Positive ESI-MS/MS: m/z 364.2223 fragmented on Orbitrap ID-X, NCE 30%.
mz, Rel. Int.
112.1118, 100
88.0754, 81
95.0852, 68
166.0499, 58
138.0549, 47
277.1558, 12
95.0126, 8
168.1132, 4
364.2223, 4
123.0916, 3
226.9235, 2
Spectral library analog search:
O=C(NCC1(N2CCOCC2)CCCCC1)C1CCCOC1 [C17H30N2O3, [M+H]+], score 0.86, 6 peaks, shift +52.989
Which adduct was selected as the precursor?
[M+H]+
So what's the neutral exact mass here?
363.2158
Formulas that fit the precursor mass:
C12H26FN9O3 (+2.1 ppm), C19H29N3O4 (-2.2 ppm), C17H28F3N3O2 (+4.6 ppm); 13 CHNOPSFCl formulas within 5 ppm
From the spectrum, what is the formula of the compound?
C19H29N3O4
Assigned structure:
CC(NC(=O)c1ccoc1)C(=O)NCC1(N2CCOCC2)CCCCC1
